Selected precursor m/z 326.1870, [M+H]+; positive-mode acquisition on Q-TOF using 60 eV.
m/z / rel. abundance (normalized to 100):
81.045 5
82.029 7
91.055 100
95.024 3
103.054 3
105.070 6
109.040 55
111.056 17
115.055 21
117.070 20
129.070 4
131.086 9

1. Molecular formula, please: C19H23N3O2
2. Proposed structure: COc1nccc(C(=O)N2CCCCC2CCc2ccccc2)n1
